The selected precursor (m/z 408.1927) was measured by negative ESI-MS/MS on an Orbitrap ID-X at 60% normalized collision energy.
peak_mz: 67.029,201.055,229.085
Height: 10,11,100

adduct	[M-H]-
formula	C23H27N3O4
groups	amide, benzene ring, imidazole
smiles	Cc1c(OC(C)C(=O)NCCCn2ccnc2)ccc2c3c(c(=O)oc12)CCCC3
